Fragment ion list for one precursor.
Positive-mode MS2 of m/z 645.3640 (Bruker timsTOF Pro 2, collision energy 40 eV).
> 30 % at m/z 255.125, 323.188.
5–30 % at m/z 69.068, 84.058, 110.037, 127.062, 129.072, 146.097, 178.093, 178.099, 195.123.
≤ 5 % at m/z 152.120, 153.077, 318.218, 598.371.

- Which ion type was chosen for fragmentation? [2M+H]+
- what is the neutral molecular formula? C19H22N4O
- What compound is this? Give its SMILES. C(=O)(Nc1cnn(C(C)C2CC2)c1)N1C2CCC1c1ccccc12
